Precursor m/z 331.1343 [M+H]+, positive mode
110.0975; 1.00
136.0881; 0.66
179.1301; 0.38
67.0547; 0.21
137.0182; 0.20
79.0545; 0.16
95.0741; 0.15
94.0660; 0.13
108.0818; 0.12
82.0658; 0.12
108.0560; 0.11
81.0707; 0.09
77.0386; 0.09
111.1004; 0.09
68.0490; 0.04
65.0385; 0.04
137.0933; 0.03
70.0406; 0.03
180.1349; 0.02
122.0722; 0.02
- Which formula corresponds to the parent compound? C15H18N6OS
- Precursor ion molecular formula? C15H19N6OS+
- What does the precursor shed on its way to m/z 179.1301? C6H4N2OS
- Proposed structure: c1ncn(CC2CCCN(Cc3nc(-c4ccsc4)no3)C2)n1
- Instrument: Bruker timsTOF Pro 2
- CE: 60 eV
- CCS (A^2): 177.0
